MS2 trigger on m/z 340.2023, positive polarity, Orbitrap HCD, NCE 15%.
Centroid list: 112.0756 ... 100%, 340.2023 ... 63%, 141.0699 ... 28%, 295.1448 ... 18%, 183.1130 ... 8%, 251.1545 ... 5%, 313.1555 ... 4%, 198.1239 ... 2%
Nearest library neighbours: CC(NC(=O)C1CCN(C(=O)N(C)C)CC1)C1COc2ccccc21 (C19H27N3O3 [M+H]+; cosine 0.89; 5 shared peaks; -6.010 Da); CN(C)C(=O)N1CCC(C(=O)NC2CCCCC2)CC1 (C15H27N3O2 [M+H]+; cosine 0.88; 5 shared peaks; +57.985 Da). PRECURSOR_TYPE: [M+H]+. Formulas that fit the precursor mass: C12H27ClFN7O (+0.2 ppm), C20H25N3O2 (+1.0 ppm), C15H26ClN7 (+3.5 ppm); 15 CHNOPSFCl formulas within 5 ppm. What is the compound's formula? C20H25N3O2. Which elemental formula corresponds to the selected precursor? C20H26N3O2+. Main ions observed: 295.1448 C18H19N2O2+; 251.1545 C17H19N2+; 183.1130 C9H15N2O2+; 141.0699 C11H9+; 112.0756 C6H10NO+. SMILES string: CN(C)C(=O)N1CCC(C(=O)NCc2cccc3ccccc23)CC1.
